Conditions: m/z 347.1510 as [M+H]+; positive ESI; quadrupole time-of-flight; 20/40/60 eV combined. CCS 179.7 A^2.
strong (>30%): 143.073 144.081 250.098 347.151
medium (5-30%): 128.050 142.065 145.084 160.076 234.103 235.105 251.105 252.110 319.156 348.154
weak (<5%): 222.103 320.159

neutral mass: 346.1430
precursor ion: C20H19N4O2+
formula: C20H18N4O2
smiles: Cc1cc(C(=O)Nc2ncccc2OCCCC#N)c2ccccc2n1
name: N-[3-(3-cyanopropoxy)pyridin-2-yl]-2-methylquinoline-4-carboxamide
